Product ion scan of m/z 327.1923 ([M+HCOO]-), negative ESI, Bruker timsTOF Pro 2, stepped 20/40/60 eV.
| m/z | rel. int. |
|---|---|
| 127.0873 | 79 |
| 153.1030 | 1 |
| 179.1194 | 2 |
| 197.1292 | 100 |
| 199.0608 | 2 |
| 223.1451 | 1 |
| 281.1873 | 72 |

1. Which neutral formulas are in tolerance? C15H26N2O3 (-0.9 ppm), C12H27FN2O4 (-4.9 ppm), C11H22N8O (+8.6 ppm), C13H23FN6 (-9.7 ppm); 11 CHNOPSFCl formulas within 10 ppm
2. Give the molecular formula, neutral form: C15H26N2O3
3. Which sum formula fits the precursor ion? C16H27N2O5-
4. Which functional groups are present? amide, alcohol, piperidine
5. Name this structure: 1-butanoyl-N-[(1r,3s)-3-hydroxy-3-methylcyclobutyl]piperidine-2-carboxamide
6. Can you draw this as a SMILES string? CCCC(=O)N1CCCCC1C(=O)NC1CC(C)(O)C1
